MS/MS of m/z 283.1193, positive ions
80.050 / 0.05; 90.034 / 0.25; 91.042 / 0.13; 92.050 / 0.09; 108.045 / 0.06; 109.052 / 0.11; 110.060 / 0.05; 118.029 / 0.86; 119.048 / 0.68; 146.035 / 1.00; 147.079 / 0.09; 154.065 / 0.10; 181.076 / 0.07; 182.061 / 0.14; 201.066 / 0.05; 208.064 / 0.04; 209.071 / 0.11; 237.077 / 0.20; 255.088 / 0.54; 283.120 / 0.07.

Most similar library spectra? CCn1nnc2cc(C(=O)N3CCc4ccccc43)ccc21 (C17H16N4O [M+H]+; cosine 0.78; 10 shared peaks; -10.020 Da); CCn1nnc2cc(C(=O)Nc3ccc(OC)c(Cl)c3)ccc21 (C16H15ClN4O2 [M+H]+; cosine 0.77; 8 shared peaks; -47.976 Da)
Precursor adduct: [M+H]+
Formula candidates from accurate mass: C15H14N4O2 (+1.2 ppm), C14H18O6 (+6.0 ppm), C9H16F2N4O4 (-6.9 ppm); 27 CHNOPSFCl formulas within 10 ppm
MolecularFormula: C15H14N4O2
Write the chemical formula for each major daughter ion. 255.088 C13H11N4O2+, 146.035 C7H4N3O+, 118.029 C7H4NO+
Neutral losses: C2H4 (ethylene) to 255.088
Any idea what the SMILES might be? C(C)n1nnc2cc(C(=O)Nc3ccccc3O)ccc21
Instrument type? Bruker timsTOF Pro 2
Collision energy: 40 eV
CCS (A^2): 170.1
